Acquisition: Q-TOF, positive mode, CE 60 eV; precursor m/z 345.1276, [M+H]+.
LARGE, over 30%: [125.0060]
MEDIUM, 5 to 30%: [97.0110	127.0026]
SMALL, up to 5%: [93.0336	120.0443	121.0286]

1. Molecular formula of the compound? C18H20N2O3S
2. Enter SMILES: Cc1cscc1C(=O)Nc1ccc(C(=O)NC2CCOCC2)cc1
3. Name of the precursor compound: 4-methyl-N-{4-[(oxan-4-yl)carbamoyl]phenyl}thiophene-3-carboxamide
